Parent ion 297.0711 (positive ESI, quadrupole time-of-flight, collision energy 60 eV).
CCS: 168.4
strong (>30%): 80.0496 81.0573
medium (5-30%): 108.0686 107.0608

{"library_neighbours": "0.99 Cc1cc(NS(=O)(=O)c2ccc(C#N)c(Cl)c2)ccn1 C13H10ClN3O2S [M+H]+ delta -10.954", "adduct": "[M+H]+", "formula": "C13H13FN2O3S", "fragments": "108.0686 C6H8N2+; 107.0608 C6H7N2+; 80.0496 C5H6N+", "smiles": "COc1cc(S(=O)(=O)Nc2ccc(C)nc2)ccc1F", "name": "4-fluoro-3-methoxy-N-(6-methylpyridin-3-yl)benzene-1-sulfonamide"}
